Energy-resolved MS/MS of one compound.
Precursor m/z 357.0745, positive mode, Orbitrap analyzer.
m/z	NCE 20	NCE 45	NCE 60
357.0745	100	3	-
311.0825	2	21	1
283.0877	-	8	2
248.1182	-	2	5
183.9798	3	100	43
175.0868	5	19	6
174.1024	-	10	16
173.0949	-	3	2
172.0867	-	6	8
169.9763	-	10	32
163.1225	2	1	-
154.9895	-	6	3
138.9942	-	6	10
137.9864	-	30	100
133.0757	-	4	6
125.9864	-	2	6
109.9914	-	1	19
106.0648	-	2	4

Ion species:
[M+H]+
For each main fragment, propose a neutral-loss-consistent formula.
311.0825 C17H14ClN3O+; 183.9798 C7H3ClNO3+; 174.1024 C10H12N3+; 109.9914 C6H3Cl+
What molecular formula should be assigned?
C17H13ClN4O3
SMILES:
[O-][N+](=O)c1ccc(Cl)c(C(=O)Nc2cc(C)nn2-c2ccccc2)c1
